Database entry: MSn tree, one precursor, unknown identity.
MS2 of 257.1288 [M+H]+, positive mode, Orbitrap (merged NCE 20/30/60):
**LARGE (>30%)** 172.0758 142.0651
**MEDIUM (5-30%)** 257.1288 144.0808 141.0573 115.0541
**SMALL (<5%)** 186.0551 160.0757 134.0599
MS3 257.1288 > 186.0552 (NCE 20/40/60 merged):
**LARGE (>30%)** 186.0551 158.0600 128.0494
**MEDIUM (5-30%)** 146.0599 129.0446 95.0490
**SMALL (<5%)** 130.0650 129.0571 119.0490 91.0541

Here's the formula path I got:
C15H17N2O2+ -(C4H9N)-> C11H8NO2+
FORMULA: C15H16N2O2
SMILES: O(C)c1ccc2cccnc2c1CNC(=O)C1CC1
